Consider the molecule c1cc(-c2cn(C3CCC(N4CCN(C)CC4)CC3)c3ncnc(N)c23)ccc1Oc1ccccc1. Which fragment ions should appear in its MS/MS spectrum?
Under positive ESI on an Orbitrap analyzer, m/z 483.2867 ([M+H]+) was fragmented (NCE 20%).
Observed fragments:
MZ	Intensity	Ion
383.187	1.00	C24H23N4O+
181.170	0.57	C11H21N2+
483.286	0.41	C29H35N6O+
196.112	0.21
